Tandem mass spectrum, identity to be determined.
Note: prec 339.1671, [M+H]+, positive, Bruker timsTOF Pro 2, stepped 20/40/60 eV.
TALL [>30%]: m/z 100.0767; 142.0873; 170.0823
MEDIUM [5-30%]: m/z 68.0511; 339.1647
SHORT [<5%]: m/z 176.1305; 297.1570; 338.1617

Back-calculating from [M+H]+, 339.1671 - 1.0073 yields a neutral mass of 338.1598 Da.
Against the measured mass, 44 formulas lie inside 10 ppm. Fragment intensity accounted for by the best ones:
C15H22N4O5 +2.4 ppm, 100%
C13H24F2N4O2S +3.0 ppm, 100%
C13H19FN8O2 -5.0 ppm, 100%
C14H23N6O2P -6.5 ppm, 100%
C10H20F2N8O3 -8.3 ppm, 100%
Tied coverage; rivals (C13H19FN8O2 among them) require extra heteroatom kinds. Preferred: C15H22N4O5, +2.4 ppm, RDBE 7.
Main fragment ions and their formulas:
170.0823 C8H12NO3+, loss of C7H11N3O2
142.0873 C7H12NO2+, loss of C8H11N3O3
100.0767 C5H10NO+, loss of C10H13N3O4
68.0511 C4H6N+, loss of C11H17N3O5
Note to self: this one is COC1CC(C(=O)N2CC(OCc3nc(C)no3)C2)N(C(C)=O)C1, C15H22N4O5.
The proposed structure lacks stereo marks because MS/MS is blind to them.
